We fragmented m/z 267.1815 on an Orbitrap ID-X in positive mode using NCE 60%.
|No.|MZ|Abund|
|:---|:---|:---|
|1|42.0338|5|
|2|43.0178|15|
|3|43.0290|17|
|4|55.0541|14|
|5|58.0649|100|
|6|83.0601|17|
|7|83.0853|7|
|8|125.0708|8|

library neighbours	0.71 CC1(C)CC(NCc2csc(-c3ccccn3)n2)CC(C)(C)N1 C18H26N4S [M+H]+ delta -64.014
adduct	[M+H]+
formula	C13H22N4O2
smiles	Cc1nc(C(C)(C)NC(=O)NCC2CCCC2)no1
